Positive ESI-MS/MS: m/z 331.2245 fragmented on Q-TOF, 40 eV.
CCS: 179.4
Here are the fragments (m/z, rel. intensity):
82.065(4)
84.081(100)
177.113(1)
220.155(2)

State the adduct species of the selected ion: [M+H]+
Candidate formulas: C17H26N6O (+1.3 ppm), C17H34N2S2 (+2.7 ppm), C16H30F4O2 (-2.9 ppm), C16H30N2O5 (+5.3 ppm), C11H28F2N6O3 (-5.7 ppm); 18 CHNOPSFCl formulas within 10 ppm
Predicted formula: C17H26N6O
Compound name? N-cyclopropyl-6-[4-(1-methylpyrrolidine-2-carbonyl)piperazin-1-yl]pyrimidin-4-amine
Structure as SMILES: CN1CCCC1C(=O)N1CCN(c2cc(NC3CC3)ncn2)CC1
